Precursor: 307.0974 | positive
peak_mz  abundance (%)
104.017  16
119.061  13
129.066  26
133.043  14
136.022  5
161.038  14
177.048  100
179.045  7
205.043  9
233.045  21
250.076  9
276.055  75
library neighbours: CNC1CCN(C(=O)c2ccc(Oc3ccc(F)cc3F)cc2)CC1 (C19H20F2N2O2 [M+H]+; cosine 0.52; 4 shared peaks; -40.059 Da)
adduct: [M+H]+
formula: C12H14N6O2S
fragments: 276.055 C11H10N5O2S+; 250.076 C10H12N5OS+; 161.038 C5H9N2O2S+; 133.043 C4H9N2OS+; 129.066 C5H9N2O2+; 104.017 C3H6NOS+
groups: amide; imide; urea; thioether; benzene ring
smiles: CNC(=O)NC(=O)C(C)Sc1nnnn1-c1ccccc1
name: 3-methyl-1-{2-[(1-phenyl-1H-1,2,3,4-tetrazol-5-yl)sulfanyl]propanoyl}urea
instrument: Bruker timsTOF Pro 2
collision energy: 20 eV
ccs: 168.3
